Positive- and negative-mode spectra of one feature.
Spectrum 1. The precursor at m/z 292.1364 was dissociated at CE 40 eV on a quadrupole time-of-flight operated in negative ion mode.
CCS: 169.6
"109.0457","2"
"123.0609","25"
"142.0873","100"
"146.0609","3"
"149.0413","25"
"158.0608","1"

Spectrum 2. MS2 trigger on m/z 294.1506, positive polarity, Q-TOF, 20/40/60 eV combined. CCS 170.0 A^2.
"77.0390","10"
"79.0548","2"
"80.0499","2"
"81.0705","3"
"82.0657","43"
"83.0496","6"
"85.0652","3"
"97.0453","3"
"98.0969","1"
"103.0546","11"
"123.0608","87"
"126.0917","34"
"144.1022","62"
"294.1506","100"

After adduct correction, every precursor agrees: 293.1437 from 292.1364 as [M-H]-; 293.1433 from 294.1506 as [M+H]+.
formula: C16H20FNO3
fragments: from the [M+H]+ precursor, 144.1022 C7H14NO2+, 126.0917 C7H12NO+, 123.0608 C8H8F+, 103.0546 C8H7+, 82.0657 C5H8N+
smiles: Cc1ccc(F)c(CC(=O)N2CCC(CC(=O)O)CC2)c1
name: 2-{1-[2-(2-fluoro-5-methylphenyl)acetyl]piperidin-4-yl}acetic acid
